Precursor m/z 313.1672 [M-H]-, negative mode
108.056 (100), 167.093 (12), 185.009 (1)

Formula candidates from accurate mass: C8H24FN8O2P (+0.3 ppm), C17H22N4O2 (+0.6 ppm), C14H26ClF3N2 (+2.6 ppm), C14H23FN4O3 (-3.0 ppm), C16H26O6 (+4.9 ppm); 15 CHNOPSFCl formulas within 5 ppm
Chemical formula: C17H22N4O2
RDBE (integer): 9
Structure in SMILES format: Cc1nc(C2COCC2NC(=O)Cc2ccc(C)c(C)c2)n[nH]1
MS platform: Orbitrap ID-X
Collision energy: NCE 60
